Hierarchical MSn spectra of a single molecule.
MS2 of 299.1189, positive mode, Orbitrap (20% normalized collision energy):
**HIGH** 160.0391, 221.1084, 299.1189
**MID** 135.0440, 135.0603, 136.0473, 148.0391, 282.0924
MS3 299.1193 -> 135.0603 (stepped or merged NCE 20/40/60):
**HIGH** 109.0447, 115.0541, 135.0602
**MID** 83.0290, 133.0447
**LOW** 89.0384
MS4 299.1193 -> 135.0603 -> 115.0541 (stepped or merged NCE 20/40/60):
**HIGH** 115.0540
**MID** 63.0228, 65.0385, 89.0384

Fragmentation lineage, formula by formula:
C17H16FN2O2+ -(C8H8N2O2)-> C9H8F+ -(FH)-> C9H7+
adduct	[M+H]+
formula	C17H15FN2O2
smiles	NC(Cc1cccc(F)c1)CN1C(=O)c2ccccc2C1=O
